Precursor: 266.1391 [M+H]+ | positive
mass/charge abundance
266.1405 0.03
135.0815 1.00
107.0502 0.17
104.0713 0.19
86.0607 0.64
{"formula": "C14H19NO4", "diagnostic_ions": "107.0502 = hydroxybenzyl", "smiles": "CCOc1ccc(CC(=O)NCCCC(=O)O)cc1", "instrument": "Bruker timsTOF Pro 2", "collision_energy": "20 eV", "ccs": "165.3"}
